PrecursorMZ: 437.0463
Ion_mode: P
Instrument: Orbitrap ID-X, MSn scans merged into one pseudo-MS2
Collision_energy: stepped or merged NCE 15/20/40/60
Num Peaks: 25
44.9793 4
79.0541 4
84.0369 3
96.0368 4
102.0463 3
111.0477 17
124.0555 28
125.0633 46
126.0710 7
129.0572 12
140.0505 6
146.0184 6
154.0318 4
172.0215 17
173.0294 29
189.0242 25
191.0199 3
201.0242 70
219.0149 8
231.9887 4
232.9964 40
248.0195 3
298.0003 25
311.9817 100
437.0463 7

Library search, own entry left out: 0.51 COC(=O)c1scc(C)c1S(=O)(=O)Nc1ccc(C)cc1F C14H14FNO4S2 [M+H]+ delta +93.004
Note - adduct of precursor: [M+H]+
Monoisotopic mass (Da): 436.0385
Candidate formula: C19H17FN2O3S3
Fragment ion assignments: 311.9817 C12H10NO3S3+, 232.9964 C11H7NOS2+, 124.0555 C7H7FN+
Inferred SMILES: CSc1cccc(NC(=O)c2sccc2S(=O)(=O)N(C)c2ccc(F)cc2)c1
